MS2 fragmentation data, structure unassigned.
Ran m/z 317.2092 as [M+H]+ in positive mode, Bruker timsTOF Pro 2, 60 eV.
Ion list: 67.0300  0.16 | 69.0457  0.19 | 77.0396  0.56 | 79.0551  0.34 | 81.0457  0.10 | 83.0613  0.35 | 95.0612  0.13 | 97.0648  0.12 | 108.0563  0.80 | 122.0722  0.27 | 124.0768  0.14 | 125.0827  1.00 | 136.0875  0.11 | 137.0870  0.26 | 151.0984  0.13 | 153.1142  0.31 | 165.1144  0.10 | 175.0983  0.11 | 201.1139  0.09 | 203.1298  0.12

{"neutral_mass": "316.2012", "precursor_ion": "C16H25N6O+", "fragments": "153.1142 C7H13N4+, 125.0827 C5H9N4+, 122.0722 C6H8N3+, 108.0563 C5H6N3+, 83.0613 C4H7N2+, 79.0551 C6H7+, 77.0396 C6H5+, 69.0457 C3H5N2+", "formula": "C16H24N6O", "rdbe": "8", "groups": "alcohol; aniline nitrogen; pyrazole; pyrimidine", "smiles": "CCNc1nc(C)cc(NC2CC(Cn3cccn3)CC2O)n1"}
